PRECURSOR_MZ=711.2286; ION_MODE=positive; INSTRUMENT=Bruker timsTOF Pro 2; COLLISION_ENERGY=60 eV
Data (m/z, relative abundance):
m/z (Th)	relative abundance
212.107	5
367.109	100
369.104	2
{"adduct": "[2M+Na]+", "formula": "C18H20N2O3S", "smiles": "C(=O)(Nc1cccc(C)c1C)C1CSCN1C(=O)c1occc1C", "name": "N-(2,3-dimethylphenyl)-3-(3-methylfuran-2-carbonyl)-1,3-thiazolidine-4-carboxamide"}
